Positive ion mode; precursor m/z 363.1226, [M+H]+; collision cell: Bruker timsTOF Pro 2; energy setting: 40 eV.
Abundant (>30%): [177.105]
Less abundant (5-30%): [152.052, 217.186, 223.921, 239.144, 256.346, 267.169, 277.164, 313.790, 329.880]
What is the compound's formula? C15H18N6O3S
What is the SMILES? CN1CCC(NC(=O)c2ccc3c(c2)S(=O)(=O)Nc2ncnn2-3)CC1
